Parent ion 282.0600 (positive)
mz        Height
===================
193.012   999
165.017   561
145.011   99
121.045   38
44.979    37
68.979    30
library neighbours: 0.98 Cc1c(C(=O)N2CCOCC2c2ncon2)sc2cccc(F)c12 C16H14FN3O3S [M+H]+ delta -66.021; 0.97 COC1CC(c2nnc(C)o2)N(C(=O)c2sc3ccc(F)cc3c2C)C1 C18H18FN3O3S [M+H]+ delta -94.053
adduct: [M+H]+
neutral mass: 281.0522
formula: C13H12FNO3S
precursor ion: C13H13FNO3S+
fragments: 193.012 C10H6FOS+, 165.017 C9H6FS+, 145.011 C9H5S+
smiles: C(=O)(O)C(C)NC(=O)c1sc2ccc(F)cc2c1C
instrument: Orbitrap ID-X
collision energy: NCE 15/20/60 merged
